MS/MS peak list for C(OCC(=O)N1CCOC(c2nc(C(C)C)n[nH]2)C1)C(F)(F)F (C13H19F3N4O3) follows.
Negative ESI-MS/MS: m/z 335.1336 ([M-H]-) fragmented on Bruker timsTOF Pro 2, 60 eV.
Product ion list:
149.083 <100.0>, 123.080 <97.4>, 136.089 <78.5>, 150.092 <68.0>, 124.088 <66.5>, 165.115 <58.7>, 109.065 <39.9>, 195.125 <37.7>, 108.057 <33.8>, 121.064 <12.9>, 177.115 <10.2>, 120.056 <8.1>
CCS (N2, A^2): 171.2
